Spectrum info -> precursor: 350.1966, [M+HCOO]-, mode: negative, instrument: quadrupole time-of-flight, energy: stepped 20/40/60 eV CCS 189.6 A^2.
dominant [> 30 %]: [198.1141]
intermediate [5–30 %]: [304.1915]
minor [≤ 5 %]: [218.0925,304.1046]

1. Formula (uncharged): C18H27NO3
2. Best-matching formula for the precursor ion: C19H28NO5-
3. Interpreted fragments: 304.1915 C18H26NO3-, 198.1141 C10H16NO3-
4. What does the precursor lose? CH2O2 (formic acid from the adduct) to 304.1915
5. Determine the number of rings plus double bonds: 6
6. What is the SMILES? CC(c1ccccc1)C(C)(O)C(=O)NCC1CCC(C)(C)O1
7. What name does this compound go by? N-[(5,5-dimethyloxolan-2-yl)methyl]-2-hydroxy-2-methyl-3-phenylbutanamide
